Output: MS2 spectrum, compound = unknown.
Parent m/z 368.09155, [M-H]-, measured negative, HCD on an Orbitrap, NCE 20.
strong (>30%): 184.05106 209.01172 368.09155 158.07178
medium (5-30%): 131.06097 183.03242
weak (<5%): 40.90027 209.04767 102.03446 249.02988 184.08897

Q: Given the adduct [M-H]-, what is the neutral mass? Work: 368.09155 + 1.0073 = 369.0988 Da.
formula_candidates=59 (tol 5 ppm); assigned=C18H16ClN5O2; error=-1.2 ppm; rdbe=13
Here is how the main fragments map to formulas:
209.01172 C9H6ClN2O2-, loss of C9H9N3
184.05106 C10H6N3O-, loss of C8H9ClN2O
183.03242 C8H8ClN2O-, loss of C10H7N3O
158.07178 C9H8N3-, loss of C9H7ClN2O2
131.06097 C8H7N2-, loss of C10H8ClN3O2
Assign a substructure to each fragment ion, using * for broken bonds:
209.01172 *C(=O)Nc1ccc(Cl)c(NC(C)=O)c1
184.05106 *C(=O)Cc1cnn(-c2ccccc2)n1
183.03242 *Nc1ccc(Cl)c(NC(C)=O)c1
158.07178 *Cc1cnn(-c2ccccc2)n1
Structure: CC(=O)Nc1cc(NC(=O)Cc2cnn(-c3ccccc3)n2)ccc1Cl (C18H16ClN5O2).
